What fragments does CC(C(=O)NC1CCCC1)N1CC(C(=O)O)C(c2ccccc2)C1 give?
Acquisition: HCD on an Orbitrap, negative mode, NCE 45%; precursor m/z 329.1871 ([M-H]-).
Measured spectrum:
117.0705 100 C9H9-
155.1184 45 C8H15N2O-
140.1076 8 C8H14NO-
72.0450 6 C3H6NO-
329.1867 4 C19H25N2O3-
167.1184 3 C9H15N2O-
138.0919 3 C8H12NO-
87.0559 2 C3H7N2O-
